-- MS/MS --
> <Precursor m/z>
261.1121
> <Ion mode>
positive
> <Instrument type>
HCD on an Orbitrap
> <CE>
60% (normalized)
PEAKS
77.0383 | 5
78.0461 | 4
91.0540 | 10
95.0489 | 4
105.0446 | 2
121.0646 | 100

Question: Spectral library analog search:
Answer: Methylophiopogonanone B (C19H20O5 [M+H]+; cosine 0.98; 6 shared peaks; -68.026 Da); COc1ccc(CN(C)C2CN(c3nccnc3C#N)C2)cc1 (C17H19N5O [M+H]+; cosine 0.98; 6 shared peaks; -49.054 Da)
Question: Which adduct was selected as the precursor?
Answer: [M+H]+
Question: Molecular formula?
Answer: C15H16O4
Question: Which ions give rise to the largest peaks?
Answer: 121.0646 C8H9O+, 95.0489 C6H7O+, 91.0540 C7H7+, 78.0461 C6H6+, 77.0383 C6H5+
Question: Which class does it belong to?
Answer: Phenylpropanoids and polyketides / Kavalactones
Question: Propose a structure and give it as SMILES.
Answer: COc1ccc(CCc2cc(OC)cc(=O)o2)cc1
Question: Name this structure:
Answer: 7,8-Dihydroyangonin
